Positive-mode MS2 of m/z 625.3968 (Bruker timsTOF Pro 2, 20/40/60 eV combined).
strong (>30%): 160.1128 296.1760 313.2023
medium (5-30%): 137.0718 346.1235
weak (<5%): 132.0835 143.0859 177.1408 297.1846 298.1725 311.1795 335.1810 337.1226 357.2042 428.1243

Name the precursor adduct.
[2M+H]+
What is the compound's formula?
C18H24N4O
Any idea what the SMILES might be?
CC(C)c1cc(C(=O)N2CCCc3cc(CCN)ccc32)n[nH]1
